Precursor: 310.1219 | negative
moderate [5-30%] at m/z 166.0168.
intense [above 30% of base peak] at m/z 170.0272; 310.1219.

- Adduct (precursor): [M-H]-
- Candidate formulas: C12H23F2N3S2 (-3.1 ppm), C14H18FN3O4 (+3.3 ppm), C14H21N3O3S (-3.8 ppm); 18 CHNOPSFCl formulas within 5 ppm
- Identify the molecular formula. C14H21N3O3S
- What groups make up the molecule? sulfonamide, urea, benzene ring
- Proposed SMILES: c1cc(S(=O)(=O)NC(=O)NN2CCCCCC2)ccc1C
- Name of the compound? tolazamide
- MS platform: Orbitrap ID-X
- CE: 20% (normalized)
